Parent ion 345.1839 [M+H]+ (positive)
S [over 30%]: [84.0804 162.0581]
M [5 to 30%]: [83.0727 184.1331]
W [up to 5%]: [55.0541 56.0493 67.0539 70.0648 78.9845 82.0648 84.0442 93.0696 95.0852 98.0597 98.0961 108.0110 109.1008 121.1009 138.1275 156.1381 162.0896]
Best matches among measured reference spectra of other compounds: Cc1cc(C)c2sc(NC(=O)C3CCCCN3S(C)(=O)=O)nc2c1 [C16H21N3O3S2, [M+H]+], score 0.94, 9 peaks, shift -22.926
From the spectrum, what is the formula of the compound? C16H28N2O4S
Candidate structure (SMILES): CS(=O)(=O)N1CCCCC1C(=O)N1CCC(C2CCOCC2)C1
Which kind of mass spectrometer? Orbitrap ID-X
Which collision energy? 60% (normalized)
